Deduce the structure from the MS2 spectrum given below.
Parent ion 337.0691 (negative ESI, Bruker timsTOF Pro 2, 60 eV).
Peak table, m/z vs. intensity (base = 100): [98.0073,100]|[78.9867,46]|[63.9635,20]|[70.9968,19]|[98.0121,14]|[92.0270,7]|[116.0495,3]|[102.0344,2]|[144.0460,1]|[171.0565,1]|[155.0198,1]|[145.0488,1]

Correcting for [M-H]-, the parent compound comes out at 337.0691 + 1.0073 = 338.0764 Da.
Considering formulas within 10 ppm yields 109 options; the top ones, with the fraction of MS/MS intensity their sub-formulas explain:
C9H17F3N2O6S +1.3 ppm, 94%
C15H18N2O3S2 +1.5 ppm, 100%
C12H19FN2O4S2 -1.9 ppm, 99%
C11H14F3N4O3P +2.4 ppm, 91%
C10H13F3N6O2S -2.7 ppm, 100%
Tie-break: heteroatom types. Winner C15H18N2O3S2 (+1.5 ppm, RDBE 8); runner-up C10H13F3N6O2S needs more element kinds.
Identify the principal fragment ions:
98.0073 C4H4NS-, loss of C11H13NO3S
78.9867 CH3O2S-, loss of C14H14N2OS
63.9635 O2S-, loss of C15H17N2OS
This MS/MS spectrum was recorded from Cc1csc(C(C)(C)NC(=O)c2cccc(S(C)(=O)=O)c2)n1, which has the formula C15H18N2O3S2.
